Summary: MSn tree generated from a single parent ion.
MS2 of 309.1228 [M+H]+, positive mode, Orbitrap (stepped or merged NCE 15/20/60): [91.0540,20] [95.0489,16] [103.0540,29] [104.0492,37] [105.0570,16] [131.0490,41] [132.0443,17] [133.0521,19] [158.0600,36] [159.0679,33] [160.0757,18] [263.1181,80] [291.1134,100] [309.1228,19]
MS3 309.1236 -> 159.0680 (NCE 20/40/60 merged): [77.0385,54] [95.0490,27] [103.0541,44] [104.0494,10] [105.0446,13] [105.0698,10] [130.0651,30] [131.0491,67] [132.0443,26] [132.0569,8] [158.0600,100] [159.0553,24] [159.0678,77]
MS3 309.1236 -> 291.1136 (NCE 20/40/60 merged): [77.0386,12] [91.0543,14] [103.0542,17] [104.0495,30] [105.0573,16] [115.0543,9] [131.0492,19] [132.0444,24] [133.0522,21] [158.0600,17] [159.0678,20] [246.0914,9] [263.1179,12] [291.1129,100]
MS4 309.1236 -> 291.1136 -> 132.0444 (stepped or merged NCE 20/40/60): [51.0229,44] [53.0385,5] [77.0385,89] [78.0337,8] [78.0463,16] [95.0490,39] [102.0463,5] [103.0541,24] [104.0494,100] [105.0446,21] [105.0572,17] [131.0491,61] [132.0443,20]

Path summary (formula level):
C18H17N2O3+ -(C8H8NO2)-> C10H9NO+
C18H17N2O3+ -(H2O)-> C18H15N2O2+ -(C10H9NO)-> C8H6NO+
Formula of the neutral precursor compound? C18H16N2O3
SMILES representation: C#CCOc1ccccc1C=NNC(=O)C(O)c1ccccc1
